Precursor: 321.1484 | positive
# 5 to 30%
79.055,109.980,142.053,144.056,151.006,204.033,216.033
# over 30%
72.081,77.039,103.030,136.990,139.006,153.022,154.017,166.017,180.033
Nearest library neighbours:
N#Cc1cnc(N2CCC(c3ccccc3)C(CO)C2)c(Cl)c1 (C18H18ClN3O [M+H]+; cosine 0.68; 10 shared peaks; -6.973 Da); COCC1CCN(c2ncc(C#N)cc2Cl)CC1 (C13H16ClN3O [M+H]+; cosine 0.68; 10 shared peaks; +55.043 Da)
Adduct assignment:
[M+H]+
Formula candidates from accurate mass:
C19H22F2S (+0.3 ppm), C16H21ClN4O (+2.3 ppm), C19H19F3O (+7.3 ppm); 43 CHNOPSFCl formulas within 10 ppm
Molecular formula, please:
C16H21ClN4O
Assigned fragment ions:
180.033 C8H7ClN3+; 166.017 C7H5ClN3+; 154.017 C6H5ClN3+; 153.022 C7H6ClN2+; 139.006 C6H4ClN2+; 136.990 C6H2ClN2+; 103.030 C6H3N2+; 72.081 C4H10N+
Suggested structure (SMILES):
CCN(C)CC12COCC1CN(c1ncc(C#N)cc1Cl)C2
Instrument:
Bruker timsTOF Pro 2
Which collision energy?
60 eV
